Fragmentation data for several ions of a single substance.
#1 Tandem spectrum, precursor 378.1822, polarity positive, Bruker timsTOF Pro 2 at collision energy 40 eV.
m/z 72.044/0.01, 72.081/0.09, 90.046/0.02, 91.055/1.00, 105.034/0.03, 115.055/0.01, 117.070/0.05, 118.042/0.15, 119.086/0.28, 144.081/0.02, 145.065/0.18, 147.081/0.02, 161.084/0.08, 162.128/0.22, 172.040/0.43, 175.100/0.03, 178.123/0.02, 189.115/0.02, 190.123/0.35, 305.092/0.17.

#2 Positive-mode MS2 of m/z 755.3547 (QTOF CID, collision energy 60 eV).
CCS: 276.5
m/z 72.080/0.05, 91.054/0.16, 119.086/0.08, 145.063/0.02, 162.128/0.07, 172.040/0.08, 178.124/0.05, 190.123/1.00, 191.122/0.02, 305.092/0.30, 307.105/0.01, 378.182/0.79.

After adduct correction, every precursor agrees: 377.1749 from 378.1822 as [M+H]+, 377.1737 from 755.3547 as [2M+H]+.
- Molecular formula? C22H23N3O3
- For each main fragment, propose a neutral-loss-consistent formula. from the [2M+H]+ precursor, 378.182 C22H24N3O3+; 305.092 C18H13N2O3+; 190.123 C12H16NO+; 172.040 C10H6NO2+; 91.054 C7H7+
- Compound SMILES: c1(-c2cnco2)ccc(C(=O)NCc2ccc(C(=O)N(CC)CC)cc2)cc1
- Compound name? N-{[4-(diethylcarbamoyl)phenyl]methyl}-4-(1,3-oxazol-5-yl)benzamide
